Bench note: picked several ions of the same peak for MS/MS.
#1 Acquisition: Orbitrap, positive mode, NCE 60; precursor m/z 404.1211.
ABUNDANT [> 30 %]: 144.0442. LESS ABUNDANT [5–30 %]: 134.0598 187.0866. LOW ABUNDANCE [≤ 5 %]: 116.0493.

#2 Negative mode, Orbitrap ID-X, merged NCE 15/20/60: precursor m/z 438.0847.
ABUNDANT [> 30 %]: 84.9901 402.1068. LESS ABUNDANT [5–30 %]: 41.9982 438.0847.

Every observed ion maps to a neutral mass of 403.1138 from 404.1211 as [M+H]+; 403.1153 from 438.0847 as [M+Cl]-.
formula: C20H16F3N3O3
fragments: from the [M+Cl]- precursor, 402.1068 C20H15F3N3O3-, 84.9901 CF3O-, 41.9982 CNO-
smiles: O=C1NCCN(C(=O)c2ccc3cc[nH]c3c2)C1c1ccc(OC(F)(F)F)cc1
